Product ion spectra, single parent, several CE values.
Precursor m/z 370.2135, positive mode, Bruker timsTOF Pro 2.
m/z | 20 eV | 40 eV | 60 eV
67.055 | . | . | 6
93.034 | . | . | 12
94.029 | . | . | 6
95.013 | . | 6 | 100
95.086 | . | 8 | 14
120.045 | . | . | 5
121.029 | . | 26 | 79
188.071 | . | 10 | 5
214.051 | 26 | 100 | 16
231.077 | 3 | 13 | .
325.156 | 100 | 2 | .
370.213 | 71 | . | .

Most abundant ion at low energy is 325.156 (C19H21N2O3+); at high energy it is 95.013 (C5H3O2+).
- What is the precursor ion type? [M+H]+
- Formula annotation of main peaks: 325.156 C19H21N2O3+; 231.077 C12H11N2O3+; 214.051 C12H8NO3+; 95.086 C7H11+; 95.013 C5H3O2+
- Formula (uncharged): C21H27N3O3
- Tentative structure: CN(C)C1(CNC(=O)c2ccc(NC(=O)c3ccco3)cc2)CCCCC1
